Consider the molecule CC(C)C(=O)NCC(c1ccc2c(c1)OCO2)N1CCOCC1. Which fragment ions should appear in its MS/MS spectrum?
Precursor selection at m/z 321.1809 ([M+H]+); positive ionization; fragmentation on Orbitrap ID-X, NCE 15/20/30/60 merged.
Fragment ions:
+++ [above 30% of base peak]: m/z 234.113 [C13H16NO3+],164.071 [C9H10NO2+]
++ [5-30%]: m/z 134.060 [C8H8NO+],106.065 [C7H8N+],43.054 [C3H7+]
+ [below 5%]: m/z 321.181 [C17H25N2O4+],71.049 [C4H7O+],41.038 [C3H5+]
